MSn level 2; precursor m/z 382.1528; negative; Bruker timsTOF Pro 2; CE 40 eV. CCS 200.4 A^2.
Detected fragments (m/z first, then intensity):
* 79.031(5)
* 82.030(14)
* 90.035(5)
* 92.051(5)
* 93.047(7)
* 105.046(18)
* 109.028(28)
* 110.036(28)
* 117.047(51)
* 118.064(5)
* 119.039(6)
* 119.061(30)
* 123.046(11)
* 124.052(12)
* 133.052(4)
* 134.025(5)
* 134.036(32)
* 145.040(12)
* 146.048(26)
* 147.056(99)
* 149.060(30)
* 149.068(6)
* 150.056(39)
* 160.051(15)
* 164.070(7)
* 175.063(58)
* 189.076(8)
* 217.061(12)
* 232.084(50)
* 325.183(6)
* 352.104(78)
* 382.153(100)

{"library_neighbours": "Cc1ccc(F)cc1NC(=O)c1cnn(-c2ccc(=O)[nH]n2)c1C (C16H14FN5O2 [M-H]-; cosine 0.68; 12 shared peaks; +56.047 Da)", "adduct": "[M-H]-", "candidate_formulas": "C10H23FN9O4P (+1.6 ppm), C19H21N5O4 (+1.9 ppm), C14H27F2N5OS2 (-6.3 ppm); 85 CHNOPSFCl formulas within 10 ppm", "formula": "C19H21N5O4", "precursor_ion": "C19H20N5O4-", "fragments": "352.104 C17H14N5O4-, 232.084 C10H10N5O2-, 175.063 C8H7N4O-", "groups": "amide; methoxy; benzene ring; pyrazole", "smiles": "C(C)(NC(=O)c1cnn(-c2ccc(=O)[nH]n2)c1C)c1ccc(OC)cc1OC"}
